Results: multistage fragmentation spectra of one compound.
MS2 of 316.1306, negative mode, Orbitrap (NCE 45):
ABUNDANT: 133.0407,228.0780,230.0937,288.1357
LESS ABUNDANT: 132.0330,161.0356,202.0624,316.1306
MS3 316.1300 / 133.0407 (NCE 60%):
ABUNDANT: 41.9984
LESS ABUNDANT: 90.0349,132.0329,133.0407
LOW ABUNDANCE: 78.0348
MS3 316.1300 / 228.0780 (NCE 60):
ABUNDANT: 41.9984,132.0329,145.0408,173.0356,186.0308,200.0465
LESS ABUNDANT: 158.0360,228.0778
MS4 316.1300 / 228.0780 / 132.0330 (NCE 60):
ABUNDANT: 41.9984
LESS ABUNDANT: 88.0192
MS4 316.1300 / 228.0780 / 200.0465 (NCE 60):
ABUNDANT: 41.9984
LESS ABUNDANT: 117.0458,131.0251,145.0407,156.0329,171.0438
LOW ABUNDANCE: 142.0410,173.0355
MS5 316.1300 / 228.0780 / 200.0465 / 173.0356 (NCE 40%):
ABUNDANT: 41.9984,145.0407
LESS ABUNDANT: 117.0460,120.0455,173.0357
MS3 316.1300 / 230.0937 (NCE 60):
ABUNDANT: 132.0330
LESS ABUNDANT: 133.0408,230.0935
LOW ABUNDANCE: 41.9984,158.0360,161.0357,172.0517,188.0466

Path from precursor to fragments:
C16H18N3O4-, minus C9H13NO3 gives C7H5N2O-
C16H18N3O4-, minus C4H8O2 gives C12H10N3O2-, minus C5H6NO gives C7H4N2O-
C16H18N3O4-, minus C4H8O2 gives C12H10N3O2-, minus C2H4 gives C10H6N3O2-, minus CHN gives C9H5N2O2-
C16H18N3O4-, minus C4H6O2 gives C12H12N3O2-
Adduct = [M-H]-
Formula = C16H19N3O4
Smiles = CC(C)(O)C1CCCN1C(=O)c1ccc2[nH]c(=O)c(=O)[nH]c2c1
